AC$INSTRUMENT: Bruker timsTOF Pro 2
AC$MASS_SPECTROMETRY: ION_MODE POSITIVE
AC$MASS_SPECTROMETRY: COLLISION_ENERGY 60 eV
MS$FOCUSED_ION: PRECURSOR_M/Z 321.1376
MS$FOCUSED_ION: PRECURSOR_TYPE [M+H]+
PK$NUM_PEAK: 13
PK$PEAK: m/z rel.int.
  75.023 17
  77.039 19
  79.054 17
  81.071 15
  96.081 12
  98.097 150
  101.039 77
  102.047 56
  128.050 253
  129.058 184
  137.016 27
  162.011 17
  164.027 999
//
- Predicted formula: C17H21ClN2O2
- Fragmentation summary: 164.027 C9H7ClN+; 129.058 C9H7N+; 128.050 C9H6N+; 101.039 C8H5+; 98.097 C6H12N+
- Annotated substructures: amide; methoxy; benzene ring; indole; piperidine; aryl chloride
- Propose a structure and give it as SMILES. COCC1CCN(C(=O)Cc2c[nH]c3ccc(Cl)cc23)CC1
